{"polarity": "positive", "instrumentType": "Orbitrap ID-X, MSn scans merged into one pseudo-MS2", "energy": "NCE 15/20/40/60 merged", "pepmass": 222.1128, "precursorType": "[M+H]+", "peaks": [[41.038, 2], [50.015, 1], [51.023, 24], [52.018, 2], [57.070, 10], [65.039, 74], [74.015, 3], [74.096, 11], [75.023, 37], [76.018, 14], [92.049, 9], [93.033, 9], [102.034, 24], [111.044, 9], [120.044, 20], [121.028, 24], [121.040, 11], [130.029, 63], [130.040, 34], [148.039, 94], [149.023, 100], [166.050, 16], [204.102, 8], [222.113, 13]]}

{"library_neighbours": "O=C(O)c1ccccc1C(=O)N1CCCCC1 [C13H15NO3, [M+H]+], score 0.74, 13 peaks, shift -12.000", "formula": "C12H15NO3", "fragments": "166.050 C8H8NO3+; 149.023 C8H5O3+; 148.039 C8H6NO2+; 130.029 C8H4NO+; 121.028 C7H5O2+; 120.044 C7H6NO+; 102.034 C7H4N+; 75.023 C6H3+", "smiles": "CC(C)(C)NC(=O)c1ccccc1C(=O)O", "name": "2-(tert-butylcarbamoyl)benzoic acid"}
